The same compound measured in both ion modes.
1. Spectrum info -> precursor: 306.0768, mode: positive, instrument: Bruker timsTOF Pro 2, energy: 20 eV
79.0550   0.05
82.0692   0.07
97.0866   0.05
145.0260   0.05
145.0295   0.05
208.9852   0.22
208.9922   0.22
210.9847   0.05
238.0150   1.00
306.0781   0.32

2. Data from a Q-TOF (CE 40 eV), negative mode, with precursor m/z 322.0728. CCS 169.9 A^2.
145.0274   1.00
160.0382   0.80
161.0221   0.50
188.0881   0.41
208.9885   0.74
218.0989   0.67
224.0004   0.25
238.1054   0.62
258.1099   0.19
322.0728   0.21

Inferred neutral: 323.0801 from 306.0768 as [M+H-H2O]+; 323.0801 from 322.0728 as [M-H]-
What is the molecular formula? C13H16F3NO3S
Determine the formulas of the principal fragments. from the [M+H-H2O]+ precursor, 238.0150 C8H7F3NO2S+, 145.0260 C7H4F3+, 97.0866 C6H11N+
Structural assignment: O=S(=O)(NCCC1CCCO1)c1ccc(C(F)(F)F)cc1
